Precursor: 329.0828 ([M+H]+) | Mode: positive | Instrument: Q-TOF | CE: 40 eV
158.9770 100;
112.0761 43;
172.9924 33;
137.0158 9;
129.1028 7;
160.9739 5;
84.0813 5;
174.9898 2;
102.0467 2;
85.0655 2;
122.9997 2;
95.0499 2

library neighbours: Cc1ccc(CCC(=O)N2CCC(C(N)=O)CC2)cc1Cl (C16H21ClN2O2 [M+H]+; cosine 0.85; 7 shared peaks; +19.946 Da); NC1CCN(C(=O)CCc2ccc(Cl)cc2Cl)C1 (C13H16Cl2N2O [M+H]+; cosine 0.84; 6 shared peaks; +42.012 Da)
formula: C15H18Cl2N2O2
smiles: CC1NC(=O)CCC1NC(=O)CCc1ccc(Cl)cc1Cl
